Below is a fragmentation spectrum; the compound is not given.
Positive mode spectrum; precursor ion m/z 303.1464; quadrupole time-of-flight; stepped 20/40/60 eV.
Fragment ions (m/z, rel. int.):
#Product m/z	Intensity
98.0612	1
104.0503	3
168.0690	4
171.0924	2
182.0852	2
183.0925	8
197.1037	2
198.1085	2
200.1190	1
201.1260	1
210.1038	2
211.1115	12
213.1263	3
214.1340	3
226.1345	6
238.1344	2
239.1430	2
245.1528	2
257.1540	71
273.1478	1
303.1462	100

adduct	[M+H]+
precursor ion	C15H19N4O3+
formula	C15H18N4O3
rdbe	9
smiles	CCc1cc(N(C)CCO)nc(-c2ccc([N+](=O)[O-])cc2)n1
